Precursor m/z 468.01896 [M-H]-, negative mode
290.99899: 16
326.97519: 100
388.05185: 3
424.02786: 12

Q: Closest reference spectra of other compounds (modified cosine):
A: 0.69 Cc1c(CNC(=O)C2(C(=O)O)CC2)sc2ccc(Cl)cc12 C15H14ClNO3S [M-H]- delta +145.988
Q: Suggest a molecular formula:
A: C19H17Cl2N3O5S
Q: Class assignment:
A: Carboxylic acids and derivatives / Amino acids, peptides, and analogues
Q: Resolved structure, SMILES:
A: Cc1onc(-c2c(Cl)cccc2Cl)c1C(=O)NC1C(=O)N2C1SC(C)(C)C2C(=O)O
Q: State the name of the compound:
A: dicloxacillin
Q: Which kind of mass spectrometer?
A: Orbitrap ID-X
Q: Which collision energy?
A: NCE 15
